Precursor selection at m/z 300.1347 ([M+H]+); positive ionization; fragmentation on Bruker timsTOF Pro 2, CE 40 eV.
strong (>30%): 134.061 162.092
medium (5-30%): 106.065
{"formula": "C16H17N3O3", "smiles": "C1(NC(=O)c2cncc(O)c2)CCCOC1c1ccncc1"}
